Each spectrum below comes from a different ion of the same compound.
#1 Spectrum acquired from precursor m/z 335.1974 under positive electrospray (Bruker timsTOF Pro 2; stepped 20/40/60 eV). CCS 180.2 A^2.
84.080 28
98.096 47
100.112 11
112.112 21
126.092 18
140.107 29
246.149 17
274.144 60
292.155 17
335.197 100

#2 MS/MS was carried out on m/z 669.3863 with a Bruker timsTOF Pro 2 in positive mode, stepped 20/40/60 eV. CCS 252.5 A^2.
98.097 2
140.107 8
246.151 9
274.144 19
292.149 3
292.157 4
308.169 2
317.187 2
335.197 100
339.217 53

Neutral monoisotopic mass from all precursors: 334.1901 from 335.1974 as [M+H]+; 334.1895 from 669.3863 as [2M+H]+.
{"formula": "C18H26N2O4", "fragments": "from the [M+H]+ precursor, 274.144 C16H20NO3+; 140.107 C8H14NO+; 112.112 C7H14N+; 98.096 C6H12N+; 84.080 C5H10N+", "name": "N-(2-hydroxyethyl)-2-{4-[2-(4-methylpiperidin-1-yl)-2-oxoethoxy]phenyl}acetamide", "smiles": "OCCNC(=O)Cc1ccc(OCC(=O)N2CCC(C)CC2)cc1"}
